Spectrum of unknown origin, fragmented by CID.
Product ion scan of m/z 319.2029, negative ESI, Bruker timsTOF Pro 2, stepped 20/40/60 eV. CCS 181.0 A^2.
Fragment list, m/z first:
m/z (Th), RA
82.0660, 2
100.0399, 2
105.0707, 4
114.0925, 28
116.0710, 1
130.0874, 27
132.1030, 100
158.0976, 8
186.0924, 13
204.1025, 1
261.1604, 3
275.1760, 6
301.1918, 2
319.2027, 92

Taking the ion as [M-H]-, the neutral mass is 319.2029 + 1.0073 = 320.2102 Da.
My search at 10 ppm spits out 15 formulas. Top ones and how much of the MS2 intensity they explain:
C18H28N2O3 +0.6 ppm, 99%
C15H29FN2O4 -3.0 ppm, 80%
C12H29N6O2P +3.8 ppm, 88%
C11H25FN8O2 +5.4 ppm, 94%
Fragment-based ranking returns C18H28N2O3; error = +0.6 ppm, RDBE = 6.
Here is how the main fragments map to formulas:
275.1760 C16H23N2O2-, loss of C2H4O
186.0924 C12H12NO-, loss of C6H15NO2
158.0976 C11H12N-, loss of C7H15NO3
132.1030 C6H14NO2-, loss of C12H13NO
130.0874 C6H12NO2-, loss of C12H15NO
114.0925 C6H12NO-, loss of C12H15NO2
105.0707 C8H9-, loss of C10H18N2O3
Cleaved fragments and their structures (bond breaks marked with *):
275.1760 *CN(C(=O)NC1CCCc2ccc(C)cc21)C(C)CO
186.0924 *C(=O)NC1CCCc2ccc(C)cc21
158.0976 *NC1CCCc2ccc(C)cc21
132.1030 *N(CC(C)O)C(C)CO
Correct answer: Cc1ccc2c(c1)C(NC(=O)N(CC(C)O)C(C)CO)CCC2 with formula C18H28N2O3
